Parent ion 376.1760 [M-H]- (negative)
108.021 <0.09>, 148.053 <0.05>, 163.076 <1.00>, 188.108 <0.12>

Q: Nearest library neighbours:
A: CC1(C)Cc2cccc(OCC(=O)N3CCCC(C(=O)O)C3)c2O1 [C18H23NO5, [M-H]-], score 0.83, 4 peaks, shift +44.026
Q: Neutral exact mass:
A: 377.1838
Q: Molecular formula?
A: C20H27NO6
Q: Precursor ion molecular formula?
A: C20H26NO6-
Q: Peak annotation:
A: 188.108 C12H14NO-, 163.076 C10H11O2-, 148.053 C9H8O2-, 108.021 C6H4O2-
Q: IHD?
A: 8
Q: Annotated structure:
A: CC1(C)Cc2cccc(OCC(=O)N(CCC(=O)O)C3CCOCC3)c2O1
Q: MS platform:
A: Bruker timsTOF Pro 2
Q: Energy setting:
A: 60 eV
Q: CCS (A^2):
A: 203.6
